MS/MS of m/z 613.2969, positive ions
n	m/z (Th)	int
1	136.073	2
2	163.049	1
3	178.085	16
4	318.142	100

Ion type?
[2M+Na]+
neutral_monoisotopic_mass:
295.1532
What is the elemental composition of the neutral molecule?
C14H21N3O4
Functional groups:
carboxylic acid, amide, pyrazole
Translate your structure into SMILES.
CCn1cc(C(=O)N(CCC(=O)O)CC2CCCO2)cn1
MS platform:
Bruker timsTOF Pro 2
Energy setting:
40 eV
CCS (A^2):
239.1
